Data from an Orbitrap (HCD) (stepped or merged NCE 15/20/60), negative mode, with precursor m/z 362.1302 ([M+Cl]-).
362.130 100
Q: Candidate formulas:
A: C12H23F2N3O5 (+0.7 ppm), C15H25N3O3S (-2.6 ppm), C23H21NO (-4.6 ppm); 18 CHNOPSFCl formulas within 5 ppm
Q: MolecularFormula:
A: C15H25N3O3S
